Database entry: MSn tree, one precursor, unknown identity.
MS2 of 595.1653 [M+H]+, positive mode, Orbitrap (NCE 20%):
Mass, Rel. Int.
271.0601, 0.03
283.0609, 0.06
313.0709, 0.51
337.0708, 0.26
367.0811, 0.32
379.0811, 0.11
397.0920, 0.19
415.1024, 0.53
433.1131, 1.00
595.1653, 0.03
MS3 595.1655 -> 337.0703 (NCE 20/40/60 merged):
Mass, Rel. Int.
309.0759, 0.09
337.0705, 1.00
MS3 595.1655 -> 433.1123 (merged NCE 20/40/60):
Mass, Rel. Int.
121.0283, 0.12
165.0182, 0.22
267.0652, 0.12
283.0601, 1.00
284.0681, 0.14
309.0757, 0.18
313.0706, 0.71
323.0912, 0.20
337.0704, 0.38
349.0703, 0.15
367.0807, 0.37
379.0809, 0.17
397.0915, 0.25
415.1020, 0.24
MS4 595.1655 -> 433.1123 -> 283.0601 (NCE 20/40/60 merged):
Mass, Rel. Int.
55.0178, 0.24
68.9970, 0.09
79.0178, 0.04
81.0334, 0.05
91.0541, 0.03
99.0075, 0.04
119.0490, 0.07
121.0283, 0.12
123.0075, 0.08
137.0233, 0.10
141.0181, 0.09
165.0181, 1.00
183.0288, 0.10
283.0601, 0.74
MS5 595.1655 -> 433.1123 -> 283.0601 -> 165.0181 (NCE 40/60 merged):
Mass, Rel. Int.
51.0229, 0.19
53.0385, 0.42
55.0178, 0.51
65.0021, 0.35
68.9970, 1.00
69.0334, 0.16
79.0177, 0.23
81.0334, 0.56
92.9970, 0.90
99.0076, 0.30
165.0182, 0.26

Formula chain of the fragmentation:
C27H31O15+ -(C8H18O9)-> C19H13O6+
C27H31O15+ -(C6H10O5)-> C21H21O10+ -(C5H10O5)-> C16H11O5+
1. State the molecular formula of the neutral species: C27H30O15
2. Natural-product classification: Shikimates and Phenylpropanoids > Flavonoids
3. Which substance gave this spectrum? Meloside A
4. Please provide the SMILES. O=c1cc(-c2ccc(O)cc2)oc2cc(O)c(C3OC(CO)C(O)C(O)C3OC3OC(CO)C(O)C(O)C3O)c(O)c12
